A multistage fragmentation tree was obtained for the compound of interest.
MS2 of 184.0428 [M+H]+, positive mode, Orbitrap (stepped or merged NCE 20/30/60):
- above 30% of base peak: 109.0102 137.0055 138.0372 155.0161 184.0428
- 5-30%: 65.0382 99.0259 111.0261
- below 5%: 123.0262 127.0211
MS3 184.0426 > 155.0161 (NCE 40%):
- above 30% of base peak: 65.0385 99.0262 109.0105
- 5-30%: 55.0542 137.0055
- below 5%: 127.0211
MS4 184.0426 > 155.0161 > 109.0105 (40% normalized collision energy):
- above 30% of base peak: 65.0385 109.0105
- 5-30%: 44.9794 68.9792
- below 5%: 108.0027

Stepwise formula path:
C8H10NO2S+ -(CH3N)-> C7H7O2S+ -(CH2O2)-> C6H5S+
1. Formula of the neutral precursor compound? C8H9NO2S
2. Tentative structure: O=C(O)C1NCCc2sccc21
